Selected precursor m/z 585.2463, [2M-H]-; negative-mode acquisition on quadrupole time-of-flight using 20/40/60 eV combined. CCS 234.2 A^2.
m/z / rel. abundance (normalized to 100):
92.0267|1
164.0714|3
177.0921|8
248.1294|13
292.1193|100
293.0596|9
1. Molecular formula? C15H19NO5
2. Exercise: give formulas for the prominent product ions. 292.1193 C15H18NO5-; 248.1294 C14H18NO3-; 177.0921 C11H13O2-; 164.0714 C9H10NO2-
3. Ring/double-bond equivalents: 7
4. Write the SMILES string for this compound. CC(NC(=O)c1cccc(OCC2CCCO2)c1)C(=O)O
5. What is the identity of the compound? (2R)-2-({3-[(oxolan-2-yl)methoxy]phenyl}formamido)propanoic acid
